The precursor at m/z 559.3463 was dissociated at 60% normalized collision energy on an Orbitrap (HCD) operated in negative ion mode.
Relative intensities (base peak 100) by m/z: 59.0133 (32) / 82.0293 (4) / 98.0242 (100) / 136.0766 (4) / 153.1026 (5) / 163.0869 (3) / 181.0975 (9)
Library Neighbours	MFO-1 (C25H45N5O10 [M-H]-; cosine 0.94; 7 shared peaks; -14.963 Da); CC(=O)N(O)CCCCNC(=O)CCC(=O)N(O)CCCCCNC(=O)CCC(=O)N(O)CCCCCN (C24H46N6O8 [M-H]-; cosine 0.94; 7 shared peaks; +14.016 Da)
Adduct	[M-H]-
Neutral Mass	560.3534
Formula	C25H48N6O8
Rdbe	5
Class	Carboxylic acids and derivatives / Carboxylic acid derivatives
Np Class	Fatty acids > Fatty amides > N-acyl amines
Name	deferoxamine
Smiles	CC(=O)N(O)CCCCCNC(=O)CCC(=O)N(O)CCCCCNC(=O)CCC(=O)N(O)CCCCCN
Reported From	Streptomyces coelicolor, Streptomyces albidoflavus and others
